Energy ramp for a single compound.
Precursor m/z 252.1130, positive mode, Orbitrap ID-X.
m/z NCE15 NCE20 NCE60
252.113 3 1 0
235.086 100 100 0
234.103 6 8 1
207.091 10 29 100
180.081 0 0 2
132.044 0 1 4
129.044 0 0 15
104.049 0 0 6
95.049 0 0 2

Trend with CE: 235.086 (C15H11N2O+) dominant early, 207.091 (C14H11N2+) dominant late.
ADDUCT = [M+H]+
FRAGMENTS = 235.086 C15H11N2O+; 207.091 C14H11N2+; 129.044 C8H5N2+
FORMULA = C15H13N3O
SMILES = NC1N=C(c2ccccc2)c2ccccc2NC1=O
